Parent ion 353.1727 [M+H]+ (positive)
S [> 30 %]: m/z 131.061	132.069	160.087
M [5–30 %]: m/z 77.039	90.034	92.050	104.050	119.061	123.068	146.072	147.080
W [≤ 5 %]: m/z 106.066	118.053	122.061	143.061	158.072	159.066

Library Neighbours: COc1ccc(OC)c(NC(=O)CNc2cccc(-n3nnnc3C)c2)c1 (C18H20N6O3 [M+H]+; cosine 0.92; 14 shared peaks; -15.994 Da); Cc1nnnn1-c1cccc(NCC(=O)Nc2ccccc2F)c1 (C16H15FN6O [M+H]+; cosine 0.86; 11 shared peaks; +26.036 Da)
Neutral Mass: 352.1648
Candidate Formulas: C15H26F6S (-1.5 ppm), C18H20N6O2 (+1.8 ppm), C20H26F2OS (-5.2 ppm); 58 CHNOPSFCl formulas within 10 ppm
Formula: C18H20N6O2
Diagnostic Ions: 77.039 = phenyl
Smiles: COc1ccc(C)cc1NC(=O)CNc1cccc(-n2nnnc2C)c1
Instrument: Bruker timsTOF Pro 2
Collision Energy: 60 eV
Ccs: 185.4
